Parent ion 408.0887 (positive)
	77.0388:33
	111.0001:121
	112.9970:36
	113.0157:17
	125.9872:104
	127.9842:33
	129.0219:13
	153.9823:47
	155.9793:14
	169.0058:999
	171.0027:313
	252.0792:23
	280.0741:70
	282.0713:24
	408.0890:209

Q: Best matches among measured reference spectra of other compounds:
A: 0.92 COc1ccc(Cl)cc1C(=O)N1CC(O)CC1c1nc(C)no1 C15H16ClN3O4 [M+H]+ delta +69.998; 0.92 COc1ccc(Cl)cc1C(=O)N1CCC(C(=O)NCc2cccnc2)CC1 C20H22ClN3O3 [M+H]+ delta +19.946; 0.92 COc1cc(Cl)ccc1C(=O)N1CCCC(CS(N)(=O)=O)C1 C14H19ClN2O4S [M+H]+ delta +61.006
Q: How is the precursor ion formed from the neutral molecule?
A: [M+H]+
Q: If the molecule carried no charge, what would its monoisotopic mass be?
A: 407.0803
Q: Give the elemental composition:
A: C19H19Cl2N3O3
Q: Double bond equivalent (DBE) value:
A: 11
Q: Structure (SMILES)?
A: COc1ccc(Cl)cc1C(=O)N1CCC(C(=O)Nc2ccc(Cl)cn2)CC1
Q: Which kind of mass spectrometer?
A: Bruker timsTOF Pro 2
Q: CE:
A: stepped 20/40/60 eV
Q: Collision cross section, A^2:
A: 188.6
